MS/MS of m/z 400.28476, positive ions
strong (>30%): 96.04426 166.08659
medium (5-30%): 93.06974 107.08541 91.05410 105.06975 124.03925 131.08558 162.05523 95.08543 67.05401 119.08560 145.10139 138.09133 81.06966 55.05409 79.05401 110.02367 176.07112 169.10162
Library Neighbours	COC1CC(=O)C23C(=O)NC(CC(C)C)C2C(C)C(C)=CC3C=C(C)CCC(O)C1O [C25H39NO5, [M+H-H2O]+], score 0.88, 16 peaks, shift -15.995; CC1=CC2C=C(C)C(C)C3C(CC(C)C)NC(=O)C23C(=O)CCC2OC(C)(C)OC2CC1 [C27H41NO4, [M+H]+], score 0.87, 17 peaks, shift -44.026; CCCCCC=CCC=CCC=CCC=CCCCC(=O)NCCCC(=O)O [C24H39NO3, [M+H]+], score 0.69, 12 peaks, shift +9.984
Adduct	[M+H-H2O]+
Formula	C25H39NO4
Precursor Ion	C25H38NO3+
Class	Isoindolines
Smiles	COC1CC(=O)C23C(=O)NC(CC(C)C)C2C(C)C(C)=CC3C=C(C)CCCC1O
Instrument	Orbitrap ID-X
Collision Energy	NCE 60%
